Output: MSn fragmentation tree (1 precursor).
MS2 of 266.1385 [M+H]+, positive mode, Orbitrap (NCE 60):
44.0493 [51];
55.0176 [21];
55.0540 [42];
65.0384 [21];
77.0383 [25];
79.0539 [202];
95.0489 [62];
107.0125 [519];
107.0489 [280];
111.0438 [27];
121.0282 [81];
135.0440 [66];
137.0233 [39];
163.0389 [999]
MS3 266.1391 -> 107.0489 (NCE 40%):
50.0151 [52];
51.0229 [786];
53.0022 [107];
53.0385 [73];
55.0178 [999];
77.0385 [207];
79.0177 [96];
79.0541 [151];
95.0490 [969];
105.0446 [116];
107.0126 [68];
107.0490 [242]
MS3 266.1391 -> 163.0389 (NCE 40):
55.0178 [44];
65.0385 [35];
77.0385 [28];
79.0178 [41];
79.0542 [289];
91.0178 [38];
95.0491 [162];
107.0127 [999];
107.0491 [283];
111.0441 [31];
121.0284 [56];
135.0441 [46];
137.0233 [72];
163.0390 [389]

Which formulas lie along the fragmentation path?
C14H20NO4+ -(C7H13NO3)-> C7H7O+
C14H20NO4+ -(C5H13NO)-> C9H7O3+
1. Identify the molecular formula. C14H19NO4
2. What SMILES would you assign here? CC(O)CCN(C)C(=O)c1cccc2c1OCCO2
